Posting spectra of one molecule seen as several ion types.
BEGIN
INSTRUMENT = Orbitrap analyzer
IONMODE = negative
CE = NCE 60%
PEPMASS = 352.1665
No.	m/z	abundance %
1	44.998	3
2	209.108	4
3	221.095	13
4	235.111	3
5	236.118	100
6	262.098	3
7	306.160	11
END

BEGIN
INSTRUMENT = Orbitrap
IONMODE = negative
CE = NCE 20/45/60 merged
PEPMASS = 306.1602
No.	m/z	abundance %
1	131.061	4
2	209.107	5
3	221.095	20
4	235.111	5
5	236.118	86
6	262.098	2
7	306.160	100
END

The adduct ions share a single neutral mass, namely 307.1683 from 352.1665 as [M+HCOO]-; 307.1675 from 306.1602 as [M-H]-.
- What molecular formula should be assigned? C19H21N3O
- Fragment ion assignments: from the [M+HCOO]- precursor, 306.160 C19H20N3O-; 236.118 C15H14N3-; 209.108 C14H13N2-
- 2D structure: CCCC(=O)Nc1cc(-c2nc3ccc(C)cc3[nH]2)ccc1C
- Common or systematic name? N-[2-METHYL-5-(6-METHYL-1H-1,3-BENZODIAZOL-2-YL)PHENYL]BUTANAMIDE
